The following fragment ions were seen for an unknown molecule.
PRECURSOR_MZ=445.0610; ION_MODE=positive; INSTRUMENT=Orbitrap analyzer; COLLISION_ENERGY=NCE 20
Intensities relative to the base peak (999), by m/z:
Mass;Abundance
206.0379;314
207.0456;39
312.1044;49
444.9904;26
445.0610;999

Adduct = [M+H]+
Formula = C17H15F3N4O3S2
Groups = amide; sulfone; benzene ring; thiophene; trifluoromethyl
Smiles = s1c(C(=O)NCc2ccc(S(=O)(=O)C(F)(F)F)cc2)c(N)c2c(C)c(C)nnc12
